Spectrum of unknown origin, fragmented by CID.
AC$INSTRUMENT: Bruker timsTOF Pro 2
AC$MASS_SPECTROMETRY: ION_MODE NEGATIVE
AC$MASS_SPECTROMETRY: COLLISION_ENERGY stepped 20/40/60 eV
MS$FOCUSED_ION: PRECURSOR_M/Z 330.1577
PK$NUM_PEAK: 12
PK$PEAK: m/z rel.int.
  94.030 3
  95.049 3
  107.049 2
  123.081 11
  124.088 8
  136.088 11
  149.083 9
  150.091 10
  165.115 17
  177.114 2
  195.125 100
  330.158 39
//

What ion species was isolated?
[M-H]-
What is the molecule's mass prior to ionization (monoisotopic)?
331.1644
Which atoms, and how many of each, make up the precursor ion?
C16H20N5O3-
Determine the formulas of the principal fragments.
195.125 C9H15N4O-, 165.115 C8H13N4-, 149.083 C7H9N4-, 136.088 C7H10N3-, 124.088 C6H10N3-
Q: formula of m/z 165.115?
C8H13N4-
Determine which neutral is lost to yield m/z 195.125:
C7H5NO2
Identify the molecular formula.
C16H21N5O3
Hydrogen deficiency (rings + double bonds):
9
functional_groups:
amide, pyridine, morpholine
Putative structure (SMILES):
CCCc1n[nH]c(C2CN(C(=O)Cn3ccccc3=O)CCO2)n1
